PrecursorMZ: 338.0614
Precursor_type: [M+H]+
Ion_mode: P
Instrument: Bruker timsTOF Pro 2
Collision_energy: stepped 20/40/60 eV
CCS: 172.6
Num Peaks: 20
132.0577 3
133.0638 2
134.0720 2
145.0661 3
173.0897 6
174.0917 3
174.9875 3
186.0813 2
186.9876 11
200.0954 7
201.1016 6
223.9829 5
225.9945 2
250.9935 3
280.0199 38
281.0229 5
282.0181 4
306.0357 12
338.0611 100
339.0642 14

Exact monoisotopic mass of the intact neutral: 337.0538
The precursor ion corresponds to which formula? C13H17BrN5O+
What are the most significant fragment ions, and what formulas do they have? 306.0357 C12H13BrN5+, 280.0199 C10H11BrN5+, 200.0954 C10H10N5+, 174.9875 C5H8BrN2+
Formula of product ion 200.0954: C10H10N5+
Determine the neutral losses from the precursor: CH4O (methanol) to 306.0357
Elemental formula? C13H16BrN5O
Note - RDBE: 8
What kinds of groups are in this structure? methoxy, aniline nitrogen, pyrazole, pyrimidine, aryl bromide
Give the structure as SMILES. Cc1nn(-c2cc(N3CC(OC)C3)ncn2)c(C)c1Br
Best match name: 4-(4-bromo-3,5-dimethyl-1H-pyrazol-1-yl)-6-(3-methoxyazetidin-1-yl)pyrimidine
